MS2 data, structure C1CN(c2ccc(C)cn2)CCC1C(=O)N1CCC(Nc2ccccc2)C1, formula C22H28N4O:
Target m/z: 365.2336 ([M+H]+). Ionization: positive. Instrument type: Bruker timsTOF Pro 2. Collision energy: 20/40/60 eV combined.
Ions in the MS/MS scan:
No.,m/z,Height (%),Annotation
1,92.050,6,C6H6N+
2,109.077,4,C6H9N2+
3,121.077,42,C7H9N2+
4,147.093,11,C9H11N2+
5,159.093,3,C10H11N2+
6,173.108,9,C11H13N2+
7,175.124,21,C11H15N2+
8,185.108,6,C12H13N2+
9,203.119,52,C12H15N2O+
10,365.235,100,C22H29N4O+
CCS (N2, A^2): 192.0
